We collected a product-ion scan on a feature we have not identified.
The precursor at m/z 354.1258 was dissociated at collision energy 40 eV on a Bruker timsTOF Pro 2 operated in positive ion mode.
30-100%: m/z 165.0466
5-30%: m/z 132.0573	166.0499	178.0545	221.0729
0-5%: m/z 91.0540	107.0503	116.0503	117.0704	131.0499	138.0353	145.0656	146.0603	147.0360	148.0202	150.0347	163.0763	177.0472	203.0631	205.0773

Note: [M+H]+ assumed; M = 354.1258 - 1.0073 = 353.1185 Da.
Mass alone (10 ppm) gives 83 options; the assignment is C19H16FN3O3, error +2.7 ppm, RDBE 13.
Proposed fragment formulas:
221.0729 C11H10FN2O2+, loss of C8H7NO
178.0545 C9H7FN2O+, loss of C10H10NO2
177.0472 C9H6FN2O+, loss of C10H11NO2
165.0466 C8H6FN2O+, loss of C11H11NO2
147.0360 C8H4FN2+, loss of C11H13NO3
Matched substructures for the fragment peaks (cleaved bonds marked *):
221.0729 *CC(O)Cn1cnc2cc(F)ccc2c1=O
178.0545 *Cn1cnc2cc(F)ccc2c1=O
177.0472 *Cn1cnc2cc(F)ccc2c1=O
165.0466 *n1cnc2cc(F)ccc2c1=O
Structure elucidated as N#CCc1ccc(OCC(O)Cn2cnc3cc(F)ccc3c2=O)cc1; its formula is C19H16FN3O3.
